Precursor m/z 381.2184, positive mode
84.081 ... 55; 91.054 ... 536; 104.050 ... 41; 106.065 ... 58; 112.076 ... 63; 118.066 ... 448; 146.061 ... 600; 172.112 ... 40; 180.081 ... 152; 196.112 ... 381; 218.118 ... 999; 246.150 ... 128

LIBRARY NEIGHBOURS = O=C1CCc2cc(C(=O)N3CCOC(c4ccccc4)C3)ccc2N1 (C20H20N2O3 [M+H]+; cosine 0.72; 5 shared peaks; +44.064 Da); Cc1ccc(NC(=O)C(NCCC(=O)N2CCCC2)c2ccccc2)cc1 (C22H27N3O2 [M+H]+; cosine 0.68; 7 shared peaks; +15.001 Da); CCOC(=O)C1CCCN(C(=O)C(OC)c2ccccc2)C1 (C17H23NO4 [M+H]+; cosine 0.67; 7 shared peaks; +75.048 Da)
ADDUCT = [M+H]+
FORMULA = C23H28N2O3
DIAGNOSTIC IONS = 91.054 = benzyl/tropylium; 84.081 = tetrahydropyridinium (piperidine type)
SMILES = CCOC(=O)C1CCN(C(C(=O)Nc2ccc(C)cc2)c2ccccc2)CC1
NAME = ethyl 1-{[(4-methylphenyl)carbamoyl](phenyl)methyl}piperidine-4-carboxylate
INSTRUMENT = Bruker timsTOF Pro 2
COLLISION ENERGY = 60 eV
CCS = 203.0
